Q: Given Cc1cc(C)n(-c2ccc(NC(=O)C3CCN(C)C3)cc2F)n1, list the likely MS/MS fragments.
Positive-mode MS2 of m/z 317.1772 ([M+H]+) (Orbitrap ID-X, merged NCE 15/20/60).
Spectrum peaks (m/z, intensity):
strong (>30%): 84.0805 317.1772
medium (5-30%): 42.0338 69.0333 82.0649 112.0755 206.1088
weak (<5%): 260.1191
